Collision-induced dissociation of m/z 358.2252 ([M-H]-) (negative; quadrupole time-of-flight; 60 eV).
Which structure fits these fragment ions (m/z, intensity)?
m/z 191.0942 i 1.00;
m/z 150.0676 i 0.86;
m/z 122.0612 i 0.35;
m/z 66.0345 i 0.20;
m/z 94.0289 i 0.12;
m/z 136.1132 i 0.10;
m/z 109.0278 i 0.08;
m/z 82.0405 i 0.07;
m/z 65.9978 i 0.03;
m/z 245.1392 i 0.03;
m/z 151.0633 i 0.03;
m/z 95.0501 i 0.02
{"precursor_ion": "C19H28N5O2-", "fragments": "191.0942 C9H11N4O-, 150.0676 C7H8N3O-, 122.0612 C7H8NO-", "formula": "C19H29N5O2", "rdbe": "8", "groups": "amide; piperidine", "smiles": "C1CC2C(NC(=O)CC3(C)CC3)C(C)(C)C2N(C(=O)c2n[nH]nc2C)C1"}
